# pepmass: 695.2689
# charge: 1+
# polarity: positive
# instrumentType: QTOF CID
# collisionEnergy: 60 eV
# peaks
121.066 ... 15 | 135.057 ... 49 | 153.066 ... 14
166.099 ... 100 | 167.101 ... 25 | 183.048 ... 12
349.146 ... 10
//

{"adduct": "[2M+H]+", "fragments": "135.057 C7H7N2O+", "formula": "C17H21N3O3S", "groups": "amide; sulfone; benzene ring; imidazole", "smiles": "CC(c1ccc(S(C)(=O)=O)cc1)N(C)C(=O)c1cn2c(n1)CCC2"}
